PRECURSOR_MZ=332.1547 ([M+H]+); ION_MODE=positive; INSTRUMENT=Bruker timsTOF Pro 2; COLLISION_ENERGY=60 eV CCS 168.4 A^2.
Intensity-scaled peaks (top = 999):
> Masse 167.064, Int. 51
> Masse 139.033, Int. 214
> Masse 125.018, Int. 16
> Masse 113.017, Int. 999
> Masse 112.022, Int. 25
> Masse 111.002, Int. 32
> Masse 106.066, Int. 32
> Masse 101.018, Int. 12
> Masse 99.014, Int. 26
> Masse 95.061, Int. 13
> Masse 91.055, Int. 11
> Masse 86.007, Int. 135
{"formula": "C16H21N5OS", "smiles": "NC(=O)NCc1ccc(NC2CCN(c3nccs3)CC2)cc1"}
